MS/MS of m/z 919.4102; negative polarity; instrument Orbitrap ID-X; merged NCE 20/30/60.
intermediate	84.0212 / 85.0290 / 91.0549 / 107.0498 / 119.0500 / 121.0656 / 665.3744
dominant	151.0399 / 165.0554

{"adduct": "[M-H]-", "formula": "C50H64O16", "smiles": "O=C1OC23CC(C)C(C(=O)O)=CC2C=CCCCCC2C=CC4C(OC5CC(O)C(OC6CC(OC(=O)c7c(C)cccc7OC)C(O)C(C)O6)C(C)O5)CCCC4C2(C)C(=O)OC1=C3O", "name": "Deschlorothricin"}
